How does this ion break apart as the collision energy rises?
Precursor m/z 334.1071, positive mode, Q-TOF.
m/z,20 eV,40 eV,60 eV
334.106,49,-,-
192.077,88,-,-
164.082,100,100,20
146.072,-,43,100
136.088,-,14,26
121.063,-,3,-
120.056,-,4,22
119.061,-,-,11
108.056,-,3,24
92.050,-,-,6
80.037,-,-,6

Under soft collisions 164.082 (C8H10N3O+) leads; under hard collisions 146.072 (C8H8N3+) leads.
Which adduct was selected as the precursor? [M+H]+. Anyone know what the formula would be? C15H16ClN5O2. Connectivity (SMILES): O=C(NCc1ccc(Cl)cn1)C1CC(O)CN1c1ccncn1.
